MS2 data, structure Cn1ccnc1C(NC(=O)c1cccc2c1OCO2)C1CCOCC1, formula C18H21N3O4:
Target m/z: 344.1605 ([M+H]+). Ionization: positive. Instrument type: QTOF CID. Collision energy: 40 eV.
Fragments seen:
mzs = np.array([95.061, 96.068, 133.077, 134.084, 146.085, 147.092, 148.100, 149.024, 149.108, 151.124, 159.093, 161.108, 179.119])
intensities = np.array([9, 9, 5, 4, 3, 9, 4, 17, 100, 6, 3, 28, 45])
